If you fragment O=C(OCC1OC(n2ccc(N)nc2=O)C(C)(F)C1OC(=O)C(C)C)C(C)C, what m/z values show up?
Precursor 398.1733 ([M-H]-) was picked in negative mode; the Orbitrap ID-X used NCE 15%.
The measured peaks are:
strong (>30%): 87.0446 [C4H7O2-] 308.1240 [C14H18N3O5-]
medium (5-30%): 41.9981 [CNO-] 355.1656 [C17H24FN2O5-] 378.1658 [C18H24N3O6-] 398.1720 [C18H25FN3O6-]
